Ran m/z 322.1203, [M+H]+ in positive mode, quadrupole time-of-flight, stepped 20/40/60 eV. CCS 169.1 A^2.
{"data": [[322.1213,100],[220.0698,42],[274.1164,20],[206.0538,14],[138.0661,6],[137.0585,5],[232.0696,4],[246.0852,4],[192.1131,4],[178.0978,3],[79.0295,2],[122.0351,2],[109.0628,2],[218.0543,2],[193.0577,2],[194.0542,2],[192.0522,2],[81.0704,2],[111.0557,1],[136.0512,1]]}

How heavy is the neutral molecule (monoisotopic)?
321.1123
What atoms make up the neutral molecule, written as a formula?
C13H18F3N3OS
Give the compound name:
3-{3-[(methylsulfanyl)methyl]piperidin-1-yl}-6-(2,2,2-trifluoroethoxy)pyridazine
Top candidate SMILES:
CSCC1CCCN(c2ccc(OCC(F)(F)F)nn2)C1
